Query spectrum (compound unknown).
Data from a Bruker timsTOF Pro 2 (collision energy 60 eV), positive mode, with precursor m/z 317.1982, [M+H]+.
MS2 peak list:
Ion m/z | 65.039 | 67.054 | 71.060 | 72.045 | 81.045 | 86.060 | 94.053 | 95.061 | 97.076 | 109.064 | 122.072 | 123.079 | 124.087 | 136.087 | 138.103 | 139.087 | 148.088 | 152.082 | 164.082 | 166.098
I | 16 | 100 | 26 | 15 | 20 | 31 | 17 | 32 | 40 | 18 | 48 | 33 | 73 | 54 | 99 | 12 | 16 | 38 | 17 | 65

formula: C17H24N4O2
smiles: CN(C)c1nccc(C2CN(C(=O)CC3C=CCC3)CCO2)n1
